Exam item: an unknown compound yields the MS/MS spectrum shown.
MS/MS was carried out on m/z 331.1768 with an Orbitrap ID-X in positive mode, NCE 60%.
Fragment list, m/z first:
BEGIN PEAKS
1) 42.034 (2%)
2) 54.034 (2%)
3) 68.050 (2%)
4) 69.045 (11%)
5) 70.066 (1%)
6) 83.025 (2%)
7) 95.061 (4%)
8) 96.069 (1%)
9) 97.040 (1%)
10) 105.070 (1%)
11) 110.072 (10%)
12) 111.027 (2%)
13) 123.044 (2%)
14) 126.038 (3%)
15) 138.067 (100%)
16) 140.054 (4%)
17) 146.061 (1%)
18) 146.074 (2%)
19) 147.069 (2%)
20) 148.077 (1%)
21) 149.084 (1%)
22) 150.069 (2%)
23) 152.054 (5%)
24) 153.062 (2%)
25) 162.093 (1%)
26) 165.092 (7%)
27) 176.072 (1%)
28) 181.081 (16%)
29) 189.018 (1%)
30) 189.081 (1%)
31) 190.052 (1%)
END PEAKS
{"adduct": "[M+H]+", "formula": "C17H22N4O3", "smiles": "O(C)c1cc2c(cc1OC)CN(C(=O)Nc1cc(C)nn1C)CC2"}
